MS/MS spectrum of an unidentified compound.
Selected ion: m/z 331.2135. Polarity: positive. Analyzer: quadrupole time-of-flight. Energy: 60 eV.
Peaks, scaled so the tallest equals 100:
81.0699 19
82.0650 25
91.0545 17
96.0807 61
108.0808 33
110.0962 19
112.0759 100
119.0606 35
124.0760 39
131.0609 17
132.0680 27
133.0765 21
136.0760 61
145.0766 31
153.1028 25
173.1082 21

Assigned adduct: [M+H]+. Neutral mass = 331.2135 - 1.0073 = 330.2062 Da.
Within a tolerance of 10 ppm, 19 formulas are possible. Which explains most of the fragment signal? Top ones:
C11H26N10S -0.1 ppm, 80%
C18H26N4O2 +2.0 ppm, 100%
C11H23FN10O +6.6 ppm, 91%
C13H24F2N8 -9.0 ppm, 80%
Most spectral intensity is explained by C18H26N4O2; it sits at +2.0 ppm with RDBE 8.
Fragment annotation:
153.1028 C8H13N2O+, loss of C10H14N2O
145.0766 C9H9N2+, loss of C9H18N2O2
136.0760 C8H10NO+, loss of C10H17N3O
132.0680 C8H8N2+, loss of C10H19N2O2
124.0760 C7H10NO+, loss of C11H17N3O
119.0606 C7H7N2+, loss of C11H20N2O2
112.0759 C6H10NO+, loss of C12H17N3O
108.0808 C7H10N+, loss of C11H17N3O2
96.0807 C6H10N+, loss of C12H17N3O2
Which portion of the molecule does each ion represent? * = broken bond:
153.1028 *CN1CCCC(*)(CC(N)=O)C1
124.0760 *CN1CCCC(O)(C*)C1
119.0606 *c1nc2ccccc2n1*
Spectrum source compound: CCCn1c(CN2CCCC(O)(CC(N)=O)C2)nc2ccccc21, C18H26N4O2.
